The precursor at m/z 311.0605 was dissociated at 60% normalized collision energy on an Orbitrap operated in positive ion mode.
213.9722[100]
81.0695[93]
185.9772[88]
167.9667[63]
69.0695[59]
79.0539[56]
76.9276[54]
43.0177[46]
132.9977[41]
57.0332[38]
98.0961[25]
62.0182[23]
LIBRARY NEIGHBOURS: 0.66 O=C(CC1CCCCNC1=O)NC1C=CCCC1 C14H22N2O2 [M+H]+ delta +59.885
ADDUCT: [M+H]+
FORMULA: C14H15ClN2O2S
PRECURSOR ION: C14H16ClN2O2S+
FRAGMENTS: 167.9667 C7H3ClNS+; 132.9977 C7H3NS+; 98.0961 C6H12N+; 81.0695 C6H9+; 79.0539 C6H7+; 69.0695 C5H9+; 57.0332 C3H5O+; 43.0177 C2H3O+
GROUPS: amide; alcohol; benzene ring; piperidine; thiazole; aryl chloride
SMILES: O=C(c1nc2cc(Cl)ccc2s1)N1CCC(CO)CC1
